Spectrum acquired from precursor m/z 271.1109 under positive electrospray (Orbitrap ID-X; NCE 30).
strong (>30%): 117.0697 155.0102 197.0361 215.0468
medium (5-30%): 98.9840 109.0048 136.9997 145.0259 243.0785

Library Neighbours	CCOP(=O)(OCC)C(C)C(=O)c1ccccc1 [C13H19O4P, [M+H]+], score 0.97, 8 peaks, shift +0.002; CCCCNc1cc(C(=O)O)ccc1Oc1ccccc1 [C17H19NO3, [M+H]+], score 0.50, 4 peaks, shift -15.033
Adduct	[M+H]+
Candidate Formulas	C10H20F2N2S2 (+0.1 ppm), C12H18N2O3S (-0.7 ppm), C10H12F2N6O (-1.6 ppm), C7H19ClN6OS (+2.5 ppm), C9H19FN2O4S (-4.9 ppm); 13 CHNOPSFCl formulas within 5 ppm
Formula	C12H18N2O3S
Groups	carbamate, benzene ring
Smiles	CC(C)(C)OC(=O)Nc1ccc(S(C)(=N)=O)cc1
